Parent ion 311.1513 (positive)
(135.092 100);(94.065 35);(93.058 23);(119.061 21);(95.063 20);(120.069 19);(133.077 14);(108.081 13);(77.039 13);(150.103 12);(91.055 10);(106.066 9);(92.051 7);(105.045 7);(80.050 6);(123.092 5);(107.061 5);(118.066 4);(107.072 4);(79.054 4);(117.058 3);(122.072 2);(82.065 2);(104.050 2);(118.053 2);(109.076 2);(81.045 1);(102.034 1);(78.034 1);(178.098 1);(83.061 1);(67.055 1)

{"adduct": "[M+H]+", "formula": "C17H18N4O2", "fragments": "135.092 C8H11N2+, 94.065 C6H8N+, 93.058 C6H7N+", "rdbe": "11", "smiles": "Cn1ncc2c1CCCC2NC(=O)COc1ccccc1C#N", "name": "2-(2-cyanophenoxy)-N-(1-methyl-4,5,6,7-tetrahydro-1H-indazol-4-yl)acetamide", "instrument": "Bruker timsTOF Pro 2", "collision_energy": "60 eV", "ccs": "172.1"}
